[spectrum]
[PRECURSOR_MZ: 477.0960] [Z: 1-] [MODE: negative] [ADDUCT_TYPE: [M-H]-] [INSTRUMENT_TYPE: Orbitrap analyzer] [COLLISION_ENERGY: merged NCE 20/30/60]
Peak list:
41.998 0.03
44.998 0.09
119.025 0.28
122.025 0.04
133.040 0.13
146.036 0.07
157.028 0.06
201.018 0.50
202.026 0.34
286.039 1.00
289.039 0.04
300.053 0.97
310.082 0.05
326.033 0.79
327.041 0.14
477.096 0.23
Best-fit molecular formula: C24H19ClN4O5
Structure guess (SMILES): O=C(Cn1c(=O)n(Cc2ccc(Cl)cc2)c(=O)c2ncccc21)Nc1ccc2c(c1)OCCO2
